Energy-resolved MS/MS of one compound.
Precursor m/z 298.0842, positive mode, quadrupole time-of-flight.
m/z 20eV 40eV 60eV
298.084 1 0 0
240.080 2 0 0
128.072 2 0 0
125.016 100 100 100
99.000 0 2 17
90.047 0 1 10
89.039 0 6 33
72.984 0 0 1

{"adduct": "[M+H]+", "fragments": "125.016 C7H6Cl+, 89.039 C7H5+", "formula": "C14H16ClNO4", "name": "2-{2-[(2-chlorophenyl)methoxy]-N-cyclopropylacetamido}acetic acid", "smiles": "O=C(O)CN(C(=O)COCc1ccccc1Cl)C1CC1"}
